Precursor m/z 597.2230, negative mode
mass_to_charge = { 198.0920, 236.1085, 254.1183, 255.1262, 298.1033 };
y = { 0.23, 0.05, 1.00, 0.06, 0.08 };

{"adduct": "[2M-H]-", "formula": "C17H17NO4", "precursor_ion": "C34H33N2O8-", "fragments": "254.1183 C16H16NO2-; 236.1085 C16H14NO-; 198.0920 C13H12NO-", "smiles": "CCc1ccc(C(=O)N2CCc3ccccc3C2C(=O)O)o1", "instrument": "Bruker timsTOF Pro 2", "collision_energy": "20/40/60 eV combined"}
